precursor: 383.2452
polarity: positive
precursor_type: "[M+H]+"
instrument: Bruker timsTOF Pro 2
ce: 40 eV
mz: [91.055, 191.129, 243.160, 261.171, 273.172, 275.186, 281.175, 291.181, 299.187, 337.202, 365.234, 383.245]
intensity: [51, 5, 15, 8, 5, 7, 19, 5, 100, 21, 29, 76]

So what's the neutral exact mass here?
382.2369
Which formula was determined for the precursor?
C22H31N4O2+
Which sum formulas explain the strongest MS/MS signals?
365.234 C22H29N4O+; 299.187 C17H23N4O+; 91.055 C7H7+
Q: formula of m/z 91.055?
C7H7+
Neutral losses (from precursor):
H2O (water) to 365.234
Diagnostic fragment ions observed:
91.055 = benzyl/tropylium
Deduce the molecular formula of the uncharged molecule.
C22H30N4O2
What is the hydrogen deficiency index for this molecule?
10
What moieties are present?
alcohol, aniline nitrogen, benzene ring, piperidine, pyrimidine
Resolved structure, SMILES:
OCC1CCCCN1c1cc(N(Cc2ccccc2)CC2(CO)CC2)ncn1
